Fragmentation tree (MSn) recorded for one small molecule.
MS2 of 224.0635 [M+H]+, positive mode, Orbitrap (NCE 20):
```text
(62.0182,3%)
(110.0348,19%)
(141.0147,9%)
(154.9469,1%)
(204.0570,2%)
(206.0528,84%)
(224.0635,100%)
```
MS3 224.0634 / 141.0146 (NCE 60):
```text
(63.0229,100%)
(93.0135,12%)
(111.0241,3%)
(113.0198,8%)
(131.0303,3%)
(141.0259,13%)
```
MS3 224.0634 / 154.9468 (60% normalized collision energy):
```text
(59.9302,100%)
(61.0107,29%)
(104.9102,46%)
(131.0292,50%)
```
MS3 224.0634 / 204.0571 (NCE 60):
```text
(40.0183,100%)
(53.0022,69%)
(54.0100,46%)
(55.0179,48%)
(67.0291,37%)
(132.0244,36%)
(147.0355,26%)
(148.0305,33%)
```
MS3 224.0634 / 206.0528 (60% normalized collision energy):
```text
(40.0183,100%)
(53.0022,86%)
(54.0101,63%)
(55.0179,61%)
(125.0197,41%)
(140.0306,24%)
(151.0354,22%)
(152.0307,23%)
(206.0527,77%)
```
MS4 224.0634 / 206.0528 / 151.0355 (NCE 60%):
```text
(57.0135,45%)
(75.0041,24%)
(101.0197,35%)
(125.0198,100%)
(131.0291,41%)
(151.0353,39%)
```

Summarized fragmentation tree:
C10H8F2N3O+, minus C3H5N3 gives C7H3F2O+
C10H8F2N3O+, minus FH gives C10H7FN3O+
C10H8F2N3O+, minus H2O gives C10H6F2N3+, minus CHN3 gives C9H5F2+
From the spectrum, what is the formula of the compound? C10H7F2N3O
Proposed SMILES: O=C(Nc1ccn[nH]1)c1c(F)cccc1F
Q: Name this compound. CRAC intermediate 1
